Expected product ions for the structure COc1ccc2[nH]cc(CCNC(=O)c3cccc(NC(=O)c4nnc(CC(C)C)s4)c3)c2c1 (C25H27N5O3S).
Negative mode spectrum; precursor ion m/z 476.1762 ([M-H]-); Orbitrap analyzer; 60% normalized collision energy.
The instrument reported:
41.9980	111	CNO-
57.9750	999
144.0447	50
145.0524	55
161.0346	250
319.0952	25	C18H13N3O3-
